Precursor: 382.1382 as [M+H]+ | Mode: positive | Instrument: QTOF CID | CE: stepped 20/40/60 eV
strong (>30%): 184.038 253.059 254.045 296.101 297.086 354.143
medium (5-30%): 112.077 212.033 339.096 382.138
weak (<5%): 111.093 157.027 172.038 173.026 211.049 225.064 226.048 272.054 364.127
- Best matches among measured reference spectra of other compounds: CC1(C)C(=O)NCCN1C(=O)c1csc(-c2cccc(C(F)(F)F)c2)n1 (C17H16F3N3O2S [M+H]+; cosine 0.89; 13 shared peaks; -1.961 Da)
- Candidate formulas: C18H18F3N3O3 (+2.4 ppm), C12H19F3N7O2P (+5.1 ppm), C20H25ClFNOS (-5.3 ppm), C12H27Cl2F2N5S (-6.0 ppm), C11H24ClN9S2 (+6.5 ppm); 114 CHNOPSFCl formulas within 10 ppm
- What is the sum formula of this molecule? C18H18F3N3O3
- Annotate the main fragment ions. 354.143 C17H19F3N3O2+, 297.086 C14H12F3N2O2+, 184.038 C9H5F3N+
- Output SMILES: Cc1oc(-c2cccc(C(F)(F)F)c2)nc1C(=O)N1CCNC(=O)C1(C)C
